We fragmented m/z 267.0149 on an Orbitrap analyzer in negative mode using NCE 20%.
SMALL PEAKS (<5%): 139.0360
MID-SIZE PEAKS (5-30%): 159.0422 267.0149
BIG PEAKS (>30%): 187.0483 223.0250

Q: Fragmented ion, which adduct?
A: [M-H]-
Q: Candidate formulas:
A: C9H8ClF3N2O2 (-1.7 ppm), C9H10F2O5S (+1.8 ppm), C11H12Cl2F2O (-4.3 ppm); 20 CHNOPSFCl formulas within 5 ppm
Q: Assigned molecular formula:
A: C9H8ClF3N2O2
Q: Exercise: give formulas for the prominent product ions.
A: 223.0250 C8H7ClF3N2-; 187.0483 C8H6F3N2-
Q: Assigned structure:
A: O=C(O)Cn1nc(C(F)(F)F)c(Cl)c1C1CC1
